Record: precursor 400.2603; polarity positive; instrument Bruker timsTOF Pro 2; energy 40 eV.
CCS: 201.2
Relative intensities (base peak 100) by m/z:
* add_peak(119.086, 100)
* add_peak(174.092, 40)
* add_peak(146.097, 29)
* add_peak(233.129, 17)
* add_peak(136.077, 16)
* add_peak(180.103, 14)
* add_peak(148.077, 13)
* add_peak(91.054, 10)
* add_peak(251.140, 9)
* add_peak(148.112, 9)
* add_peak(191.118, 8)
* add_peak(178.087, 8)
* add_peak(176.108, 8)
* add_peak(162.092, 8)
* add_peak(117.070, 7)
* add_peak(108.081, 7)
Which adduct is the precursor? [M+H]+. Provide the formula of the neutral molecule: C23H33N3O3. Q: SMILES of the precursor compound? CCc1ccc(CN(C)C(=O)C23CC(CNC(C)=O)(C2)OC32CCNCC2)cc1.
